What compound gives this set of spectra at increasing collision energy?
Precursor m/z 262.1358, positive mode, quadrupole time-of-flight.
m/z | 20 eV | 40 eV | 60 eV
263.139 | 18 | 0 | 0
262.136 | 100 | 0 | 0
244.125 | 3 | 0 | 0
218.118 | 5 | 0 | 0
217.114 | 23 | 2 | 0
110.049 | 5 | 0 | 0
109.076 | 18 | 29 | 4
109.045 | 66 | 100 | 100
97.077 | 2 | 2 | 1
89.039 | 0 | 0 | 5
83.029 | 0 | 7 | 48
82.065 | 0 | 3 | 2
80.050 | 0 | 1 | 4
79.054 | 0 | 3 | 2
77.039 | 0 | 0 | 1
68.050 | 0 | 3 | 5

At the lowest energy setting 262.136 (C14H17FN3O+) is the base peak; at the highest, 109.045 (C7H6F+) is.
What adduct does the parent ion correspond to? [M+H]+
What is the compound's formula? C14H16FN3O
Please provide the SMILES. Cc1cc(C)n(CC(=O)NCc2ccccc2F)n1
